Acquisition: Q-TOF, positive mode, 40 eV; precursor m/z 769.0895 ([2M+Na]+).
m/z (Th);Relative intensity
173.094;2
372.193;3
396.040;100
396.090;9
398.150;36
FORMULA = C14H16ClN3O5S
SMILES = CCN(c1cnn(C)c1)S(=O)(=O)c1ccc(OCC(=O)O)c(Cl)c1
